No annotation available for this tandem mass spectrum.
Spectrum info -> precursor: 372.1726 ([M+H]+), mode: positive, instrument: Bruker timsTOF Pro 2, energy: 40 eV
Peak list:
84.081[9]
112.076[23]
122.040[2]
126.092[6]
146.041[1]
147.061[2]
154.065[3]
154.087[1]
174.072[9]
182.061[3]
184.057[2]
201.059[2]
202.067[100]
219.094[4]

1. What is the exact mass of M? 371.1645
2. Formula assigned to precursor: C20H23FN3O3+
3. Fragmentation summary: 202.067 C12H9FNO+, 174.072 C11H9FN+, 126.092 C7H12NO+, 112.076 C6H10NO+, 84.081 C5H10N+
4. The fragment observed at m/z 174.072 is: C11H9FN+
5. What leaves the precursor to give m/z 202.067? C8H14N2O2
6. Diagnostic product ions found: 84.081 = tetrahydropyridinium (piperidine type)
7. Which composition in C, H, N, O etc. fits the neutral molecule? C20H22FN3O3
8. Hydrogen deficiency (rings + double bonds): 11
9. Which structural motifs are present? amide; benzene ring; pyridine; piperidine; aryl fluoride
10. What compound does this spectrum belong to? 1-acetyl-N-{[6-(3-fluorophenoxy)pyridin-3-yl]methyl}piperidine-3-carboxamide
11. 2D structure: C(NC(=O)C1CCCN(C(C)=O)C1)c1ccc(Oc2cccc(F)c2)nc1
